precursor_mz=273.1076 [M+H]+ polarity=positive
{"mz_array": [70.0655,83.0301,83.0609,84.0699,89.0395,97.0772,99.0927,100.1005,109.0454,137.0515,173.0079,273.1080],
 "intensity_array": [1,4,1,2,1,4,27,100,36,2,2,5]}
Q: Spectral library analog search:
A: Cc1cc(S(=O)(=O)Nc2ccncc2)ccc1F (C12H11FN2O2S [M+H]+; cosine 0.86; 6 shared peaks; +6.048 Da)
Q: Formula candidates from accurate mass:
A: C12H17FN2O2S (+3.1 ppm), C11H19ClF2O3 (+4.6 ppm), C10H21ClO6 (-8.6 ppm); 29 CHNOPSFCl formulas within 10 ppm
Q: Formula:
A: C12H17FN2O2S
Q: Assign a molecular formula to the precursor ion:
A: C12H18FN2O2S+
Q: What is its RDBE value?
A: 5
Q: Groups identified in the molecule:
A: tertiary amine, sulfonamide, benzene ring, piperazine, aryl fluoride
Q: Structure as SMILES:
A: Cc1cc(S(=O)(=O)N2CCN(C)CC2)ccc1F
Q: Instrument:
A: Bruker timsTOF Pro 2
Q: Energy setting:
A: 40 eV
Q: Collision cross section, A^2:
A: 160.2
